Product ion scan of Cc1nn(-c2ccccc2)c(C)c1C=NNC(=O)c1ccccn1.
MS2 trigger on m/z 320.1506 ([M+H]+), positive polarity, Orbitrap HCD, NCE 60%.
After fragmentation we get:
{77.0381, 17} [C6H5+]
{78.0334, 9} [C5H4N+]
{95.0487, 21}
{96.0439, 41}
{105.0443, 9} [C6H5N2+]
{118.0647, 100}
{124.0388, 11}
{130.0648, 7}
{142.0523, 9}
{157.0756, 7} [C10H9N2+]
{173.1071, 10} [C11H13N2+]
{198.1024, 38} [C12H12N3+]
